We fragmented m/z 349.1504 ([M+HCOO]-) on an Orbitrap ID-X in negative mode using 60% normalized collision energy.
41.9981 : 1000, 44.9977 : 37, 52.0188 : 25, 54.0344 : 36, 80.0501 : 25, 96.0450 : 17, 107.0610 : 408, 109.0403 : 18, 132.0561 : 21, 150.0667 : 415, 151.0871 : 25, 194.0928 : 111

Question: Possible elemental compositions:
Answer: C10H20F4N4O2 (-0.1 ppm), C15H28O2S2 (-2.9 ppm), C15H20N4O3 (-4.4 ppm); 13 CHNOPSFCl formulas within 5 ppm
Question: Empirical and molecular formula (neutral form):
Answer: C15H20N4O3
Question: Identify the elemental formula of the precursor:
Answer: C16H21N4O5-
Question: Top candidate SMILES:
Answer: Cc1noc(C)c1CNC(=O)c1n[nH]c2c1CC(C)OC2C
